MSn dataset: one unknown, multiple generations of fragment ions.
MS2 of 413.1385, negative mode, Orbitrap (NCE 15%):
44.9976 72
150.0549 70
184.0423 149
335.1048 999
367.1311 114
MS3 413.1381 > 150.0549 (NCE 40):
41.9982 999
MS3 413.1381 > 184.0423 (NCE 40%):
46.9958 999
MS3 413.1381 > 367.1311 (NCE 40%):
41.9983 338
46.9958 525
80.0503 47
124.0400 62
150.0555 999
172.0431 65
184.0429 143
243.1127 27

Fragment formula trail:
C18H25N2O7S- -(C10H17NO5S)-> C8H8NO2-
C18H25N2O7S- -(CH2O2)-> C17H23N2O5S-
{"adduct": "[M+HCOO]-", "formula": "C17H24N2O5S", "smiles": "COC(=O)C(CCSC)NC(=O)CCNC(=O)c1cccc(OC)c1"}
